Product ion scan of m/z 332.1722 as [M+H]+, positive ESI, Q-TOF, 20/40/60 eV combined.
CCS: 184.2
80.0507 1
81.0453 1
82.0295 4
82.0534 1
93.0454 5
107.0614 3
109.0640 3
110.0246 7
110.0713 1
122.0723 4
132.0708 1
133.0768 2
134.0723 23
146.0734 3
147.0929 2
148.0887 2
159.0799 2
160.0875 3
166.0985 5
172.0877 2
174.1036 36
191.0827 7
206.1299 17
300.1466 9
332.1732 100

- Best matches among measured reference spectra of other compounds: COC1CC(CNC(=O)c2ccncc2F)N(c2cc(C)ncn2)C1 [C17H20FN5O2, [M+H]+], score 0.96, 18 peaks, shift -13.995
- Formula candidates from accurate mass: C16H21N5O3 (+1.5 ppm), C13H22FN5O4 (-2.0 ppm), C16H29NO2S2 (+2.9 ppm); 35 CHNOPSFCl formulas within 10 ppm
- Top-ranked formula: C16H21N5O3
- Which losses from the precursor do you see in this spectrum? CH4O (methanol) to 300.1466
- Enter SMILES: c1(C(=O)NCC2CC(OC)CN2c2cc(C)ncn2)cc(C)no1
- Name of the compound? N-{[(2S,4S)-4-methoxy-1-(6-methylpyrimidin-4-yl)pyrrolidin-2-yl]methyl}-3-methyl-1,2-oxazole-5-carboxamide
